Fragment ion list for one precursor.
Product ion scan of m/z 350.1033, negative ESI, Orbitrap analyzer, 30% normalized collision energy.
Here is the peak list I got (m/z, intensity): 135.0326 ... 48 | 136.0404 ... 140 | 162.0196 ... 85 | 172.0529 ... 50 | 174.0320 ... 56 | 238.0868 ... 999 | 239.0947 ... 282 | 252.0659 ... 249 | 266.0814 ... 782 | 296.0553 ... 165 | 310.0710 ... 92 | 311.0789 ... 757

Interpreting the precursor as [M-H]- gives M = 350.1033 + 1.0073, i.e. 351.1106 Da.
Exam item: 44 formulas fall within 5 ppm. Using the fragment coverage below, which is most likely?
C20H17NO5 -0.3 ppm, 100%
C10H15F2N7O5 +0.9 ppm, 100%
C15H18ClN5O3 +2.2 ppm, 100%
C13H17N7O3S -2.2 ppm, 100%
Fragment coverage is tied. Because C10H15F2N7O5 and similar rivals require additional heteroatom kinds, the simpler C20H17NO5 is chosen (-0.3 ppm; RDBE 13).
Identify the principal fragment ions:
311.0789 C17H13NO5-, loss of C3H3
266.0814 C16H12NO3-, loss of C4H4O2
252.0659 C15H10NO3-, loss of C5H6O2
239.0947 C15H13NO2-, loss of C5H3O3
238.0868 C15H12NO2-, loss of C5H4O3
Annotation: C#CCOc1ccc(C=CC(=O)Nc2ccccc2C(=O)O)cc1OC, C20H17NO5
